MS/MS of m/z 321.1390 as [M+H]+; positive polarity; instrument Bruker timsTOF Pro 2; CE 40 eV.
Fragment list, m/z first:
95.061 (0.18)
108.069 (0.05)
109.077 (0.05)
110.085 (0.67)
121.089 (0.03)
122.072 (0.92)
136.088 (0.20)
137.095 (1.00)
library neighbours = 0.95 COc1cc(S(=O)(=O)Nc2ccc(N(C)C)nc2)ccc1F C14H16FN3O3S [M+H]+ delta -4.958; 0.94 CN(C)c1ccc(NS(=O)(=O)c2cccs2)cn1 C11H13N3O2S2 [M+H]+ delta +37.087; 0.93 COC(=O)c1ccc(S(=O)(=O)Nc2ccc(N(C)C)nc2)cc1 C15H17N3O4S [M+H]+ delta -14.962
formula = C15H20N4O2S
smiles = CN(C)c1cccc(S(=O)(=O)Nc2ccc(N(C)C)nc2)c1
